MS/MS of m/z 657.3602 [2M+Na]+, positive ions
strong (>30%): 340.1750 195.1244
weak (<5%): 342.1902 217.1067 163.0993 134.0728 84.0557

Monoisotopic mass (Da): 317.1852
Anyone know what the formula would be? C16H23N5O2
Q: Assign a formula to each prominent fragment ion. 340.1750 C16H23N5NaO2+; 217.1067 C9H14N4NaO+; 195.1244 C9H15N4O+
Structure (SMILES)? COC1CC(c2nc(C)n[nH]2)N(Cc2noc3c2CCCC3)C1
MS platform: Bruker timsTOF Pro 2
Collision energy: 20/40/60 eV combined
Collision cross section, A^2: 252.4
